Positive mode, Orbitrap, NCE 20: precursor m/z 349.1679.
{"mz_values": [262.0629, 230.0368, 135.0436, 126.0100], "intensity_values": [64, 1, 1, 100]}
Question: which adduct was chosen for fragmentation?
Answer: [M+H]+
Question: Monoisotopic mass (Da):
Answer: 348.1605
Question: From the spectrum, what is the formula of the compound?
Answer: C19H25ClN2O2
Question: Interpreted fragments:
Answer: 262.0629 C14H13ClNO2+; 126.0100 C6H5ClN+
Question: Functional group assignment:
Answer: methoxy; secondary amine; benzene ring; pyridine; aryl chloride
Question: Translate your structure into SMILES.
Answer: CCCCCNCc1ccc(OCc2ccc(Cl)nc2)c(OC)c1
Question: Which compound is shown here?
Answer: N-{4-[(6-chloro-3-pyridinyl)methoxy]-3-methoxybenzyl}-N-pentylamine
